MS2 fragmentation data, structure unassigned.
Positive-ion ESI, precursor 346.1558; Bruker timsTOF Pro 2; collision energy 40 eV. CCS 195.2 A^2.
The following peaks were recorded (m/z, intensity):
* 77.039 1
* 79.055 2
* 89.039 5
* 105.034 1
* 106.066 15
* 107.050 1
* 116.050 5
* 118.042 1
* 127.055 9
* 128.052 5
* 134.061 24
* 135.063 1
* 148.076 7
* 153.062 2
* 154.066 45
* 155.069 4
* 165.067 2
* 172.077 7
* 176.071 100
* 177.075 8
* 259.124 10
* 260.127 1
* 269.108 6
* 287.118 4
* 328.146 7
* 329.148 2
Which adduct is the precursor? [M+H]+. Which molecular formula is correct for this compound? C21H19N3O2. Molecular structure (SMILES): CC(=O)NCc1ccc(C(=O)Nc2ccc(-c3ccccc3)cn2)cc1. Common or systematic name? 4-(acetamidomethyl)-N-(5-phenylpyridin-2-yl)benzamide.
